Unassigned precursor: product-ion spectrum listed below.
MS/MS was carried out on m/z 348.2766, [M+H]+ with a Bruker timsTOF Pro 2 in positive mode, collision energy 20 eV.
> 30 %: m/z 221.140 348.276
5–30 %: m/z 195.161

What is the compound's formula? C19H33N5O
Proposed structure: CC1CCC(NC(=O)NCCCc2nnc3n2CCCCC3)C(C)C1
Compound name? 1-(2,4-dimethylcyclohexyl)-3-(3-{5H,6H,7H,8H,9H-[1,2,4]triazolo[4,3-a]azepin-3-yl}propyl)urea
